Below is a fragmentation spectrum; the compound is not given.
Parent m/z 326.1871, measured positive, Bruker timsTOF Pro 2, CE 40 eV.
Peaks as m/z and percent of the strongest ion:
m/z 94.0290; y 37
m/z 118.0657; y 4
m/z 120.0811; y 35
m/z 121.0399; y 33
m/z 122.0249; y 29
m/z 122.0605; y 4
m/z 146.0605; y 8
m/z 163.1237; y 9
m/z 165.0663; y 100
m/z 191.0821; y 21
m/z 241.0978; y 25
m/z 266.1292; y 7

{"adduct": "[M+H]+", "formula": "C19H23N3O2", "name": "1-phenyl-4-[3-(propan-2-yloxy)pyridine-2-carbonyl]piperazine", "smiles": "c1cccc(N2CCN(C(=O)c3ncccc3OC(C)C)CC2)c1"}
